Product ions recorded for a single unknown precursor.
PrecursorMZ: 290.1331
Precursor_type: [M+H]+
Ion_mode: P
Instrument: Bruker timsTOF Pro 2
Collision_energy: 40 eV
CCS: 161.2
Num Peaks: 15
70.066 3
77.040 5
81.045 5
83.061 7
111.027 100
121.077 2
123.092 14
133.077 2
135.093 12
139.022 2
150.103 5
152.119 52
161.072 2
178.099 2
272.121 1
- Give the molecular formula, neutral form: C15H19N3OS
- Structure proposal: CC(C(=O)N1CCCC(c2ccn[nH]2)C1)c1cccs1
